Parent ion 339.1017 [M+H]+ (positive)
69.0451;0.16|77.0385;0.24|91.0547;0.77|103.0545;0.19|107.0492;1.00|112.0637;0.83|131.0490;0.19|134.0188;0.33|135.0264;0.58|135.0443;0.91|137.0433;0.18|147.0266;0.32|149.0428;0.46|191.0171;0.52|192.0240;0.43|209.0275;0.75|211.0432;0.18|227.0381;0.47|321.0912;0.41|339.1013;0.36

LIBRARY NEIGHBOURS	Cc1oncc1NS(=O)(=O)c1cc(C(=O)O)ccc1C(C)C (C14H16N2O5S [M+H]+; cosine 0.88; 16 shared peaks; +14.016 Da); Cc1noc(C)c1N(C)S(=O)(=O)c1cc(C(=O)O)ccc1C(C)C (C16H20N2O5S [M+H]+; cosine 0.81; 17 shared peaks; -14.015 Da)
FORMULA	C15H18N2O5S
GROUPS	carboxylic acid; sulfonamide; benzene ring
SMILES	Cc1noc(C)c1NS(=O)(=O)c1cc(C(=O)O)ccc1C(C)C
NAME	3-[(3,5-dimethyl-1,2-oxazol-4-yl)sulfamoyl]-4-(propan-2-yl)benzoic acid
INSTRUMENT	Bruker timsTOF Pro 2
COLLISION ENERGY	stepped 20/40/60 eV
CCS	176.9
